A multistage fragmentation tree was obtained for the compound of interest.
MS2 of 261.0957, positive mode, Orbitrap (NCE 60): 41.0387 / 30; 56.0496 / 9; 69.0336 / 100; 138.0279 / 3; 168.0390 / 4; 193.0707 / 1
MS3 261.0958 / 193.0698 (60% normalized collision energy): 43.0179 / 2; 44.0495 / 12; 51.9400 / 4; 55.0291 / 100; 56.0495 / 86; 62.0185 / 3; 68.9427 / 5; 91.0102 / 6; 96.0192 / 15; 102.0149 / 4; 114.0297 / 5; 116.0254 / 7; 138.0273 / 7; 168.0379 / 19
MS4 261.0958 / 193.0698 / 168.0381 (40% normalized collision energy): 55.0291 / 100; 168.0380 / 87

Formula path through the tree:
C10H12F3N4O+, minus C4H4O gives C6H8F3N4+
Precursor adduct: [M+H]+. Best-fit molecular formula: C10H11F3N4O. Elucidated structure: O=C(C1CC1)N1CCn2c(nnc2C(F)(F)F)C1.
